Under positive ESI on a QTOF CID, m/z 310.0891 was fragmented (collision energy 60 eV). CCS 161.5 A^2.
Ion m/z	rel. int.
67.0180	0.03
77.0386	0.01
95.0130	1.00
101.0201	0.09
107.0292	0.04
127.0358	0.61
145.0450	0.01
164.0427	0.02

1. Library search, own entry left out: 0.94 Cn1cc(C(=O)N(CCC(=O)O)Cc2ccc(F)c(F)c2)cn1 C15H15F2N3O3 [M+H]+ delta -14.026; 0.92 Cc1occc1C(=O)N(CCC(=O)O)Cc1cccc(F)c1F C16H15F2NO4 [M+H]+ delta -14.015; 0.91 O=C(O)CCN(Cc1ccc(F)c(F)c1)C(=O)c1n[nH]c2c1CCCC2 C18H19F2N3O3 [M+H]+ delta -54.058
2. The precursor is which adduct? [M+H]+
3. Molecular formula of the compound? C15H13F2NO4
4. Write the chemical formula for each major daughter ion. 127.0358 C7H5F2+; 107.0292 C7H4F+; 95.0130 C5H3O2+
5. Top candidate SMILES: O=C(O)CCN(Cc1cccc(F)c1F)C(=O)c1ccoc1
